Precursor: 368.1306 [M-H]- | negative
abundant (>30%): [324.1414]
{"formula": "C21H20FNO4", "fragments": "324.1414 C20H19FNO2-", "smiles": "C(c1ccc2oc(C(=O)O)cc2c1)N1CCC(Oc2ccc(F)cc2)CC1", "name": "5-{[4-(4-fluorophenoxy)piperidin-1-yl]methyl}-1-benzofuran-2-carboxylic acid", "instrument": "Bruker timsTOF Pro 2", "collision_energy": "20 eV", "ccs": "208.6"}
